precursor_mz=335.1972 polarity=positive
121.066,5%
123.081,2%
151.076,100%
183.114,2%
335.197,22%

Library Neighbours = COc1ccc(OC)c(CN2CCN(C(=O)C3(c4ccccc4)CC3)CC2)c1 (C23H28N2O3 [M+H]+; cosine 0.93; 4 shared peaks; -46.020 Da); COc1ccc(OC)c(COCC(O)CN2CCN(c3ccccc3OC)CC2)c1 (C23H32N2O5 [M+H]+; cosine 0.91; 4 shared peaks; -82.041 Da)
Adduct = [M+H]+
Formula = C18H26N2O4
Fragments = 151.076 C9H11O2+, 121.066 C8H9O+
Smiles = C1(N(Cc2cc(OC)ccc2OC)C(=O)C2CN(C)CCO2)CC1
Instrument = Bruker timsTOF Pro 2
Collision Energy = 20 eV
Ccs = 180.7
